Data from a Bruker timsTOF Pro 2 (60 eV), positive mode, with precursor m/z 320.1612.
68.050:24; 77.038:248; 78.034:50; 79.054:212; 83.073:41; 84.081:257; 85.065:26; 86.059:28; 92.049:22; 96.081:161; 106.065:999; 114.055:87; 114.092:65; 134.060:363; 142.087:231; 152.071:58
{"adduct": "[M+H]+", "neutral_mass": "319.1532", "formula": "C16H21N3O4", "smiles": "Cc1ccncc1CC(=O)NC1CCCCN(CC(=O)O)C1=O"}
